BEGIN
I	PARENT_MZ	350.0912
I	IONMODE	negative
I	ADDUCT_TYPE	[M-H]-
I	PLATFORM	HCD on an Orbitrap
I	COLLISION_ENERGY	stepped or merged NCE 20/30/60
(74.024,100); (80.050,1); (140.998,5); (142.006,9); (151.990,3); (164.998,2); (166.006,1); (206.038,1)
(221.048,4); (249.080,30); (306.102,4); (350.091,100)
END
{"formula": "C16H18ClN3O4", "smiles": "O=C(O)CNC(=O)CN1CCC(c2nc3cc(Cl)ccc3o2)CC1"}
